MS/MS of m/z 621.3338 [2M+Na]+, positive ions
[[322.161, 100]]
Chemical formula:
C15H25NO5
Peak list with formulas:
322.161 C15H25NNaO5+
What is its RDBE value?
4
Groups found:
carboxylic acid; amide; morpholine
Structure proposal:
CC(OC1CCCCCC1)C(=O)N1CCOC(C(=O)O)C1
Which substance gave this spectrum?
4-[2-(cycloheptyloxy)propanoyl]morpholine-2-carboxylic acid
MS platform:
Bruker timsTOF Pro 2
Collision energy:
40 eV
CCS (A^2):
236.6
